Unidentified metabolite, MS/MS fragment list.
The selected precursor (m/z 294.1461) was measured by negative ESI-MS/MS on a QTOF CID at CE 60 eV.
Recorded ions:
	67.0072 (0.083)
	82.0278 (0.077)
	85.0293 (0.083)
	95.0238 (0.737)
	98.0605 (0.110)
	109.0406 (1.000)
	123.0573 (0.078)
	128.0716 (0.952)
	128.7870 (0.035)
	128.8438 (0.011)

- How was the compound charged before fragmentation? [M-H]-
- Molecular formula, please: C14H21N3O4
- Propose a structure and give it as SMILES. CC(C)c1noc(CCC(=O)N2CCC(C)(C(=O)O)C2)n1
